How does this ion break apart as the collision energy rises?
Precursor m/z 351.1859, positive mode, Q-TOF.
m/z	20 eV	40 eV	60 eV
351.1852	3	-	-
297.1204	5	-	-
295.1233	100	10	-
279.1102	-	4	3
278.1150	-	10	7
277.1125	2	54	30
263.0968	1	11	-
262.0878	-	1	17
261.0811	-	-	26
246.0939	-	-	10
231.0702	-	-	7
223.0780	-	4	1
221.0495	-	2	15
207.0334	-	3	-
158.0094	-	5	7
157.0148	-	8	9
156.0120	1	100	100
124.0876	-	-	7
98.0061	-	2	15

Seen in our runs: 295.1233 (C13H19N4O2S+) tops the low-energy scan, 156.0120 (C6H6NO2S+) tops the high-energy scan.
1. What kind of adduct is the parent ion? [M+H]+
2. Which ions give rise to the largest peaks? 295.1233 C13H19N4O2S+, 277.1125 C13H17N4OS+, 263.0968 C12H15N4OS+, 261.0811 C12H13N4OS+, 221.0495 C9H9N4OS+, 156.0120 C6H6NO2S+, 98.0061 C4H4NS+
3. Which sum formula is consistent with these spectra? C17H26N4O2S
4. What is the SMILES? COCc1nc(C(=O)Nc2cc(C(C)(C)C)nn2C(C)(C)C)cs1
5. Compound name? N-(1,3-di-tert-butyl-1H-pyrazol-5-yl)-2-(methoxymethyl)-1,3-thiazole-4-carboxamide
